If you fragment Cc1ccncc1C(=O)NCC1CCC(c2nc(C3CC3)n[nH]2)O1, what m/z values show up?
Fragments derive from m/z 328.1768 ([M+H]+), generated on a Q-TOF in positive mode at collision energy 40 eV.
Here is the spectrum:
mass;abundance;Ion
92.0502;38;C6H6N+
110.0721;2;C5H8N3+
120.0451;100;C7H6NO+
136.0878;3;C7H10N3+
138.0632;7;
148.0882;6;C8H10N3+
150.1033;4;C8H12N3+
162.1036;7;C9H12N3+
164.1191;3;C9H14N3+
174.1036;37;C10H12N3+
192.1138;15;C10H14N3O+
CCS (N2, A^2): 178.6
